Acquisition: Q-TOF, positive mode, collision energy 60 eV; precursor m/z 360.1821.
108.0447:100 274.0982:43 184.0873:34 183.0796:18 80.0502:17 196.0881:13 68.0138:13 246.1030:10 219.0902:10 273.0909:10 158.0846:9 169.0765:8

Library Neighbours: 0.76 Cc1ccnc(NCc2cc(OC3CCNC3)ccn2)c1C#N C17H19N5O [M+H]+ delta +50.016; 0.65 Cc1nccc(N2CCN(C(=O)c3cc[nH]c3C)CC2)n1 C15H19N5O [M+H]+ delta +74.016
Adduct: [M+H]+
Neutral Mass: 359.1746
Formula: C21H21N5O
Fragments: 274.0982 C17H12N3O+, 273.0909 C17H11N3O+, 246.1030 C16H12N3+, 196.0881 C12H10N3+, 184.0873 C11H10N3+, 158.0846 C10H10N2+, 108.0447 C6H6NO+, 80.0502 C5H6N+
Rdbe: 14
Groups: secondary amine; nitrile; benzene ring; pyridine; pyrrolidine
Name: 4-methyl-2-({[4-(pyrrolidin-3-yloxy)pyridin-2-yl]methyl}amino)quinoline-3-carbonitrile
Smiles: Cc1c(C#N)c(NCc2cc(OC3CCNC3)ccn2)nc2ccccc12
